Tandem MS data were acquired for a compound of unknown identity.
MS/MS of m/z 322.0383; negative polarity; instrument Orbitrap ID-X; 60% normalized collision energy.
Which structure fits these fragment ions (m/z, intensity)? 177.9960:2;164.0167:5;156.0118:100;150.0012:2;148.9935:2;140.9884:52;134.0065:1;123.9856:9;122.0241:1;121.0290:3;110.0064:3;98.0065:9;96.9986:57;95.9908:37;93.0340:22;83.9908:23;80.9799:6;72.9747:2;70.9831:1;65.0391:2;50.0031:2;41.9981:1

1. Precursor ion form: [M-H]-
2. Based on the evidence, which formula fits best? C14H13NO6S
3. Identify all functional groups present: carboxylic acid, ester, amide, methoxy, thiophene
4. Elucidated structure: COC(=O)c1sccc1NC(=O)C1C2C=CC(O2)C1C(=O)O
